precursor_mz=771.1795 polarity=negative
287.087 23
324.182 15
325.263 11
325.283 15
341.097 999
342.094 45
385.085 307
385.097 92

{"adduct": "[2M-H]-", "neutral_mass": "386.0936", "formula": "C19H18N2O5S", "instrument": "Bruker timsTOF Pro 2", "collision_energy": "40 eV", "ccs": "272.2"}
